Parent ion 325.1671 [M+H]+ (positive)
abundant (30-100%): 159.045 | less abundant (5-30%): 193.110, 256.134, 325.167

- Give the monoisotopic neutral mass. 324.1586
- Formulas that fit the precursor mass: C15H21FN4O3 (+0.2 ppm), C17H25ClN2O2 (-2.0 ppm), C18H20N4O2 (+3.7 ppm), C15H24N4O2S (-6.7 ppm); 32 CHNOPSFCl formulas within 10 ppm
- What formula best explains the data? C18H20N4O2
- Tentative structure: Cc1oc2ccccc2c1C(=O)N1CCCC(Cn2cncn2)C1
- Which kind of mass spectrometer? Bruker timsTOF Pro 2
- CE: 20 eV
